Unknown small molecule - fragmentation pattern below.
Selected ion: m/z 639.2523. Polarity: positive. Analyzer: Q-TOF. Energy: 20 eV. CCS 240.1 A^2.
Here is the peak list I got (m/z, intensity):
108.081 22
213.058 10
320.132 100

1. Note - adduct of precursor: [2M+H]+
2. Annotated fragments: 320.132 C17H22NO3S+, 213.058 C10H13O3S+, 108.081 C7H10N+
3. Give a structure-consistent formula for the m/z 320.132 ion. C17H22NO3S+
4. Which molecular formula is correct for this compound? C17H21NO3S
5. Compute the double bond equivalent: 8
6. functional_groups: sulfone; methoxy; aniline nitrogen; benzene ring
7. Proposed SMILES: COc1cc(C(C)Nc2cccc(C)c2)ccc1S(C)(=O)=O
